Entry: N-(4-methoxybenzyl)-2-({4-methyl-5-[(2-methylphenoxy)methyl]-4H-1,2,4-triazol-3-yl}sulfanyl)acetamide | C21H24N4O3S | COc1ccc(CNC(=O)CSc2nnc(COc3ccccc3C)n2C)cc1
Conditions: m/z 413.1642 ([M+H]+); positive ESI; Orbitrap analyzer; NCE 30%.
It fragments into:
121.0642 100 C8H9O+
130.0429 4 C4H8N3S+
146.0594 4 C9H8NO+
169.0300 5 C6H7N3OS+
177.0784 2 C10H11NO2+
276.0799 16 C13H14N3O2S+
305.1063 5 C14H17N4O2S+
